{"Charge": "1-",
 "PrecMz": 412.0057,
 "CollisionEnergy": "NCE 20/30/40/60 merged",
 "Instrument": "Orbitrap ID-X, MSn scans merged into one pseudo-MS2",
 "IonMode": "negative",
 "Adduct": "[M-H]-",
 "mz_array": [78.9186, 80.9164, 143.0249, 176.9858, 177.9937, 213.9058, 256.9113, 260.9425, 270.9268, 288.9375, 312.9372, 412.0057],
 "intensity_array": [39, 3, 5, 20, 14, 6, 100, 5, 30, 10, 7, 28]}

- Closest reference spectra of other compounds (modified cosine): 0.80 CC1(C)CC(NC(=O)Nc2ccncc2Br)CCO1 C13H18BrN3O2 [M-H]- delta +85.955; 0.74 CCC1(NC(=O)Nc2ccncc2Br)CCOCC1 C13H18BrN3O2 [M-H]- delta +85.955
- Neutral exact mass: 413.0142
- Give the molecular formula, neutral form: C16H17BrClN3O3
- Fragment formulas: 270.9268 C9H5BrClN2O-; 256.9113 C8H3BrClN2O-; 78.9186 Br-
- What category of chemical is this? Benzodiazines
- SMILES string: O=C(CC1NCCCC1O)Cn1cnc2cc(Br)c(Cl)cc2c1=O
- What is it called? Halofuginone
- Biological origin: Hydrangea febrifuga
